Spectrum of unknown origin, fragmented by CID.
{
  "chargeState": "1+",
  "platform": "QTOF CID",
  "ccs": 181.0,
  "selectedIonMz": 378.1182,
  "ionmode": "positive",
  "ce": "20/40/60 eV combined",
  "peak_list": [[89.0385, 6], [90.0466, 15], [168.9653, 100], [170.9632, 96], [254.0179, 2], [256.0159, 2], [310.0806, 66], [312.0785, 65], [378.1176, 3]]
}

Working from [M+H]+: M = 378.1182 - 1.0073 = 377.1109 Da.
The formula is C18H24BrN3O (+1.7 ppm, RDBE 8).
Fragment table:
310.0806 C15H21BrNO+, loss of C3H4N2
168.9653 C7H6Br+, loss of C11H19N3O
90.0466 C7H6+, loss of C11H19BrN3O
89.0385 C7H5+, loss of C11H20BrN3O
Spectrum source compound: CC(C)(C)CC(=O)N(CCn1ccnc1)Cc1ccccc1Br, C18H24BrN3O.
